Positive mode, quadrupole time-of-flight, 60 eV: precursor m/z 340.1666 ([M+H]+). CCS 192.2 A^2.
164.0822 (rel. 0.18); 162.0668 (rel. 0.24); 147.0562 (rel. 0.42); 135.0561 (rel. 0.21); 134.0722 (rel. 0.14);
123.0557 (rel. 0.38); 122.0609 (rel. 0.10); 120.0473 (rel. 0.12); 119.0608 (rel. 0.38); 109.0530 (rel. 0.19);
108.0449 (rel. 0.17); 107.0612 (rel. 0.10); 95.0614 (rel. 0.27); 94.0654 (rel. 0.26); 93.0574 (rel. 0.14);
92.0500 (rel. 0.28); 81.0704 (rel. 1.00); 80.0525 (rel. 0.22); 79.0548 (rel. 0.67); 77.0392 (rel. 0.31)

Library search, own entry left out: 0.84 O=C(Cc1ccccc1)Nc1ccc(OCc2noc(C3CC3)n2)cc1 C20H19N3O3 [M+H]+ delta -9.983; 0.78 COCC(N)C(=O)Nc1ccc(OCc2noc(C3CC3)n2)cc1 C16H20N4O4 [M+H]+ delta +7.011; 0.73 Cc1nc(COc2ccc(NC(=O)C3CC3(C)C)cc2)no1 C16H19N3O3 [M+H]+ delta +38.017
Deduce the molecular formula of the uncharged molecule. C19H21N3O3
For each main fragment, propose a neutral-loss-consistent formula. 147.0562 C8H7N2O+; 81.0704 C6H9+; 79.0548 C6H7+
What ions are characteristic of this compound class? 77.0392 = phenyl
Identify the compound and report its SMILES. C(=O)(Nc1ccc(OCc2noc(C3CC3)n2)cc1)C1CC=CCC1
